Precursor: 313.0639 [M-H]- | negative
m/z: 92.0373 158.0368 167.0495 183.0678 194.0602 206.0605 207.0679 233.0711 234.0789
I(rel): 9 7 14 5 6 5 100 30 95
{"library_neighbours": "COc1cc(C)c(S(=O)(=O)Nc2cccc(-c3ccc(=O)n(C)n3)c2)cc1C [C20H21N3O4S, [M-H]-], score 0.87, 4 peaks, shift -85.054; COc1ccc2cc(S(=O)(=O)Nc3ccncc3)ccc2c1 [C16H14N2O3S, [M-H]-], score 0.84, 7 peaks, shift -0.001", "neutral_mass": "314.0725", "candidate_formulas": "C16H11FN2O4 (+2.8 ppm), C16H14N2O3S (-4.3 ppm), C12H10N8OS (+4.3 ppm); 36 CHNOPSFCl formulas within 5 ppm", "formula": "C16H14N2O3S", "precursor_ion": "C16H13N2O3S-", "fragments": "92.0373 C5H4N2-", "groups": "methoxy, sulfonamide, benzene ring, pyridine", "smiles": "O=S(=O)(Nc1ccncc1)c1ccc(OC)c2ccccc12", "instrument": "Orbitrap ID-X", "collision_energy": "NCE 60"}
